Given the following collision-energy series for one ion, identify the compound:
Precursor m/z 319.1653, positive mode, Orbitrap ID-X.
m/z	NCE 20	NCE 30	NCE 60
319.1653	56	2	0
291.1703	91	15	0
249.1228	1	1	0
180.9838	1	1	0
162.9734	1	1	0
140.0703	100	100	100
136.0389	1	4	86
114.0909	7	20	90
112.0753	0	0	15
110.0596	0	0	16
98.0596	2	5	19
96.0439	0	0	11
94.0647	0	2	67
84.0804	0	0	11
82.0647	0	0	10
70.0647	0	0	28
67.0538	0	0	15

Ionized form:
[M+H]+
Elemental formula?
C17H22N2O4
Structure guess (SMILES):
CCCOc1ccccc1N1C(=O)CC(N2CCOCC2)C1=O
What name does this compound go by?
3-(4-morpholinyl)-1-(2-propoxyphenyl)-2,5-pyrrolidinedione
